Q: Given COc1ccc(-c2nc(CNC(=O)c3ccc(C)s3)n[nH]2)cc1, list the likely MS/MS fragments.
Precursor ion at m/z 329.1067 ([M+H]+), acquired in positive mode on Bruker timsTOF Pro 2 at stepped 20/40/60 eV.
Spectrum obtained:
above 30% of base peak: m/z 125.0061 [C6H5OS+]
5-30%: m/z 97.0109 [C5H5S+],127.0025,134.0607,188.0825 [C10H10N3O+],329.1069 [C16H17N4O2S+]
below 5%: m/z 231.0878 [C11H11N4O2+]
